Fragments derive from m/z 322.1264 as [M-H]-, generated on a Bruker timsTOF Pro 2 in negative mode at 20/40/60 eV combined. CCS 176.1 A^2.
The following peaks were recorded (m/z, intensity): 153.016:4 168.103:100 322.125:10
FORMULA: C17H19F2NO3
SMILES: O=C(O)C1CC2CCCCC2N1C(=O)Cc1cc(F)ccc1F
NAME: 1-[2-(2,5-difluorophenyl)acetyl]-octahydro-1H-indole-2-carboxylic acid
